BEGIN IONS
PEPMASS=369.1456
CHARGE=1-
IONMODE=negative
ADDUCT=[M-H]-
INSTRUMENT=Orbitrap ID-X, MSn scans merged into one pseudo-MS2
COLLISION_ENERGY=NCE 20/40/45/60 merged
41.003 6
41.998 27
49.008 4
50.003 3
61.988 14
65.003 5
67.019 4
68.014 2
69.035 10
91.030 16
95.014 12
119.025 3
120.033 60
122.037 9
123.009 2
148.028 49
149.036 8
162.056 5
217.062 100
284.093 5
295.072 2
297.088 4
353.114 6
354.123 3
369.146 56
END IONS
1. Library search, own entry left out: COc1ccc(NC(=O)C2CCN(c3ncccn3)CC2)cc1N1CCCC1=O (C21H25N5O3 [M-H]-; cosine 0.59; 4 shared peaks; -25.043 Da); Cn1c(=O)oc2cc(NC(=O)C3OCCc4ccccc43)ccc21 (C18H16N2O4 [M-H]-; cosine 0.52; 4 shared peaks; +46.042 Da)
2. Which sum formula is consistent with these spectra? C20H22N2O5
3. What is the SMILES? COc1cc(OC)cc(C(=O)Nc2ccc(N3CCCC3=O)c(OC)c2)c1
